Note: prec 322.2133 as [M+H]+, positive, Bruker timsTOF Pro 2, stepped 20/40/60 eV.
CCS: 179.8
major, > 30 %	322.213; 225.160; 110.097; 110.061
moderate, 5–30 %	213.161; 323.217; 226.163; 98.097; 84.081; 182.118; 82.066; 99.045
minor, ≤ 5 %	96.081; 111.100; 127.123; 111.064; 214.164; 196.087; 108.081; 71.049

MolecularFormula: C17H27N3O3. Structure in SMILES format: C1(C(=O)NCC2CCN(Cc3nc(C)c(C)o3)CC2)CCOC1.
